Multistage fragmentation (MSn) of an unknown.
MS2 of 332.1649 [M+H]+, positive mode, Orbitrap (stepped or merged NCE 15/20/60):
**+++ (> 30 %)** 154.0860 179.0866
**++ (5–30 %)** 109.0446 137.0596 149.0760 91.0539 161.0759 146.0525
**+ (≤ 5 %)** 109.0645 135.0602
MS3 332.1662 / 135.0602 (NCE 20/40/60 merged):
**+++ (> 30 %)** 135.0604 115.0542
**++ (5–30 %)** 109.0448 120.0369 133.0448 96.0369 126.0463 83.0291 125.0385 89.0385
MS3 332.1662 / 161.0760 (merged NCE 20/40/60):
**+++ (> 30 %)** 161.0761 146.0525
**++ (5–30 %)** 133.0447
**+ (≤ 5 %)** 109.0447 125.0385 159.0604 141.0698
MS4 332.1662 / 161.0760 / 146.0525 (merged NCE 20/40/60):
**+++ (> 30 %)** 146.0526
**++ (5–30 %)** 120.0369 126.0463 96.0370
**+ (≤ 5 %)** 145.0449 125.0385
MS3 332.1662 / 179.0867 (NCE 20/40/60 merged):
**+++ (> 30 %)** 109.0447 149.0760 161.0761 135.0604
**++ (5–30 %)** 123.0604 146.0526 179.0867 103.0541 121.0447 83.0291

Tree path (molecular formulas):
C19H23FNO3+, minus C10H15NO3 gives C9H8F+
C19H23FNO3+, minus C8H13NO3 gives C11H10F+, minus CH3 gives C10H7F+
C19H23FNO3+, minus C8H11NO2 gives C11H12FO+
Question: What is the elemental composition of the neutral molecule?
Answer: C19H22FNO3
Question: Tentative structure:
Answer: CC(C)c1ccoc1C(=O)NC1(c2cccc(F)c2)CCOCC1
